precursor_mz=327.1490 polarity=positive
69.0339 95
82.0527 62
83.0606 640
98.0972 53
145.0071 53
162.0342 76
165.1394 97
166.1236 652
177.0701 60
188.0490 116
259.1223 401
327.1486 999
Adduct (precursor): [M+H]+. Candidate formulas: C12H16F2N8O (+0.6 ppm), C14H22N4O3S (+1.4 ppm), C9H17F3N8O2 (-2.9 ppm), C11H24Cl2N6O (+8.8 ppm), C17H24FO3P (-9.2 ppm); 44 CHNOPSFCl formulas within 10 ppm. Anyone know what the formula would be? C14H22N4O3S. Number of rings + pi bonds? 6. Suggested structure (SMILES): Cn1cnc(S(=O)(=O)N2CCN(C(=O)C3CC3)CC2(C)C)c1. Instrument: Bruker timsTOF Pro 2. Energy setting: 20/40/60 eV combined. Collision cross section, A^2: 171.5.
